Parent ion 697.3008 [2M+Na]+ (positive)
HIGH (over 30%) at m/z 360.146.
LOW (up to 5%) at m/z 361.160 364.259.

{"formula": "C15H20FN5O3", "instrument": "Bruker timsTOF Pro 2", "collision_energy": "20 eV", "ccs": "244.5"}
